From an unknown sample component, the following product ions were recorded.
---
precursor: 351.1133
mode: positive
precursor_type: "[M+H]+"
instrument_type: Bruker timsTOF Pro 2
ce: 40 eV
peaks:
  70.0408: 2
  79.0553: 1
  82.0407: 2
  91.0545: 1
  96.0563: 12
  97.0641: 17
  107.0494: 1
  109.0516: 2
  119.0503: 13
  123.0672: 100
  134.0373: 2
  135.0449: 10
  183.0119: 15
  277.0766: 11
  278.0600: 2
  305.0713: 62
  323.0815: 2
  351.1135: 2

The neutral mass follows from [M+H]+ as 351.1133 - 1.0073 = 350.1060 Da.
Of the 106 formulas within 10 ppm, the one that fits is C15H18N4O4S (+3.3 ppm, RDBE 9).
Fragment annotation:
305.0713 C13H13N4O3S+, loss of ethanol (C2H6O)
277.0766 C12H13N4O2S+, loss of C3H6O2
183.0119 C8H7O3S+, loss of C7H12N4O
135.0449 C8H7O2+, loss of C7H12N4O2S
123.0672 C5H7N4+, loss of C10H12O4S
119.0503 C8H7O+, loss of C7H12N4O3S
96.0563 C4H6N3+, loss of C11H13NO4S
Putative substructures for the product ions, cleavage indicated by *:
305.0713 *C(=O)c1cc(S(=O)(=O)N2CCn3cnnc3C2)ccc1C
277.0766 *c1cc(S(=O)(=O)N2CCn3cnnc3C2)ccc1C
183.0119 *C(=O)c1cc(S(*)(=O)=O)ccc1C
135.0449 *OC(=O)c1cc(*)ccc1C
Annotated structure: ethyl 2-methyl-5-{5H,6H,7H,8H-[1,2,4]triazolo[4,3-a]pyrazine-7-sulfonyl}benzoate (C15H18N4O4S), CCOC(=O)c1cc(S(=O)(=O)N2CCn3cnnc3C2)ccc1C
